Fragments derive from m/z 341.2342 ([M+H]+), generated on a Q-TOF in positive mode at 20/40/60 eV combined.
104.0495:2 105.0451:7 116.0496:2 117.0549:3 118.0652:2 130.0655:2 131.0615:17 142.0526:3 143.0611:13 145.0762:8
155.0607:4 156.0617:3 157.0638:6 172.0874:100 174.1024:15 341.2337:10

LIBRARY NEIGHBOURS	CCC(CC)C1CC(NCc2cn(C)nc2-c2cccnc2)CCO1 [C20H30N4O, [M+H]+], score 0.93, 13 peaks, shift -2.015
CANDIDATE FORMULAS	C20H28N4O (+1.8 ppm), C12H32N6O3S (+3.7 ppm), C15H34FN2O3P (-6.4 ppm); 21 CHNOPSFCl formulas within 10 ppm
FORMULA	C20H28N4O
PRECURSOR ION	C20H29N4O+
RDBE	9
SMILES	CCOC1CC(NCc2cn(C)nc2-c2cccnc2)C12CCCC2
NAME	3-ethoxy-N-{[1-methyl-3-(pyridin-3-yl)-1H-pyrazol-4-yl]methyl}spiro[3.4]octan-1-amine
